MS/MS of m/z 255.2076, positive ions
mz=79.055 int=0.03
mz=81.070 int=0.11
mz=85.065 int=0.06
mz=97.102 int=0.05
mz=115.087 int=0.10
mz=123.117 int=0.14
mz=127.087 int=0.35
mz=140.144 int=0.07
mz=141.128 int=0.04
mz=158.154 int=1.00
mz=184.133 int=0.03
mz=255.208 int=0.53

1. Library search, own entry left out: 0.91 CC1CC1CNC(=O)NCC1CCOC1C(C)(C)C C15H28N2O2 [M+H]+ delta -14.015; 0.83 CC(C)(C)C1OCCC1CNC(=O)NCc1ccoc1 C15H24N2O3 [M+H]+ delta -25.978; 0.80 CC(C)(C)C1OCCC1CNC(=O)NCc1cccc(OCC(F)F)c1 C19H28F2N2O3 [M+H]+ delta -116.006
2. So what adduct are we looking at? [M+H]+
3. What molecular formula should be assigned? C14H26N2O2
4. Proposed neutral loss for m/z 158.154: C5H7NO
5. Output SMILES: CC(C)(C)C1OCCC1CNC(=O)NCC1CC1
6. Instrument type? Bruker timsTOF Pro 2
7. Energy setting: stepped 20/40/60 eV
8. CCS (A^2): 162.1
